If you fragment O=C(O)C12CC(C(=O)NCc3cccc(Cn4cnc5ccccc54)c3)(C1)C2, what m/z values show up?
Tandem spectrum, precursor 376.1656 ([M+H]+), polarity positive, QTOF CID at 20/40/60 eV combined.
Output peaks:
ProductMz:
77.0385, 83.0491, 91.0543, 103.0546, 111.0443, 119.0701, 120.0812, 121.0652, 167.0842, 221.1077, 258.1128, 376.1663
Abund:
13, 9, 12, 4, 6, 3, 21, 79, 4, 14, 16, 100
label:
C6H5+, C5H7O+, C7H7+, C8H7+, C6H7O2+, -, C8H10N+, -, -, C15H13N2+, C15H16NO3+, C22H22N3O3+
Collision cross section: 195.3
